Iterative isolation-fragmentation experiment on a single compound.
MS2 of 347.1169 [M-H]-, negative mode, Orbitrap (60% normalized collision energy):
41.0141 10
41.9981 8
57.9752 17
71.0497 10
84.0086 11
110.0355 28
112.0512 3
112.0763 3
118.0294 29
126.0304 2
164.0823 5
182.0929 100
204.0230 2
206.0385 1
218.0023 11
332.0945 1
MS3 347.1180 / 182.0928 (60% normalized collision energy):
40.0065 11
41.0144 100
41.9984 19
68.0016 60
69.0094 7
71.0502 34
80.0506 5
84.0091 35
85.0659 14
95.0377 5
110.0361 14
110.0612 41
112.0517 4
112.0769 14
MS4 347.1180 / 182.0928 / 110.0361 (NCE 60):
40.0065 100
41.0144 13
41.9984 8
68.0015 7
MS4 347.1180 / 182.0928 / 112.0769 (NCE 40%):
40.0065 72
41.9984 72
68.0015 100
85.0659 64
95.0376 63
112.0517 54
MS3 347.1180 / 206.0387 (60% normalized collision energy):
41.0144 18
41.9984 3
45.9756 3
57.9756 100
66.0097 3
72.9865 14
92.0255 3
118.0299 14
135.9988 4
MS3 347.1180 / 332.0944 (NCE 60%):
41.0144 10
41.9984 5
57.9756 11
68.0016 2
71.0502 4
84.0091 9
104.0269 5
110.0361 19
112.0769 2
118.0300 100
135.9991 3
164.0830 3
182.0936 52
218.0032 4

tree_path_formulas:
C16H19N4O3S-, minus C7H11NO2 gives C9H8N3OS-
C16H19N4O3S-, minus CH3 gives C15H16N4O3S-
1. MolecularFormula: C16H20N4O3S
2. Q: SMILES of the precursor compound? C1(C)(C)CN(C(=O)Nc2nnc(-c3ccc(OC)cc3)s2)CC1O
